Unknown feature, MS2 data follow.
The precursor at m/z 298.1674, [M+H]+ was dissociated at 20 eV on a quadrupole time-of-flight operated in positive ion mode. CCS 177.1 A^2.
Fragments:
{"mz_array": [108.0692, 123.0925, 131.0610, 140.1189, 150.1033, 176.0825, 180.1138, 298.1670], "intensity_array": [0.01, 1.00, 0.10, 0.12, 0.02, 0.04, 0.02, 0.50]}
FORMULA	C16H19N5O
SMILES	CC(C)C(NC(=O)CNc1ccc(C#N)cc1)c1ncc[nH]1
